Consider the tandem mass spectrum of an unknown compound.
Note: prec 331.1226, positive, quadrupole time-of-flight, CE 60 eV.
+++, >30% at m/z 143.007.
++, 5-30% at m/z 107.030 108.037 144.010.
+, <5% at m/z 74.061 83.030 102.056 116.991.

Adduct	[M+H]+
Neutral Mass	330.1146
Precursor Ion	C15H21ClFN2O3+
Fragments	143.007 C7H5ClF+; 108.037 C7H5F+; 107.030 C7H4F+
Formula	C15H20ClFN2O3
Rdbe	6
Groups	carboxylic acid, tertiary amine, benzene ring, morpholine, aryl fluoride, aryl chloride
Smiles	CN(CC(=O)O)CC1CN(Cc2ccc(Cl)c(F)c2)CCO1
